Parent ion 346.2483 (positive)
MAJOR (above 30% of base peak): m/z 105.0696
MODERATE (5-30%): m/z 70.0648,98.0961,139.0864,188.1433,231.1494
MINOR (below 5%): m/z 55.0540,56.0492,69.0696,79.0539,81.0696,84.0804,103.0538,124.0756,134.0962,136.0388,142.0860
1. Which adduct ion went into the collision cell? [M+H]+
2. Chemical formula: C20H31N3O2
3. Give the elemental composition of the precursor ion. C20H32N3O2+
4. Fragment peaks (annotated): 231.1494 C14H19N2O+, 188.1433 C13H18N+, 139.0864 C7H11N2O+, 105.0696 C8H9+, 98.0961 C6H12N+
5. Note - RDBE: 7
6. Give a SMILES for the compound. CC1(O)CCCN(C(=O)NC2CCN(CCc3ccccc3)CC2)C1
7. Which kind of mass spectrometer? Orbitrap ID-X
8. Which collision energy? NCE 60%
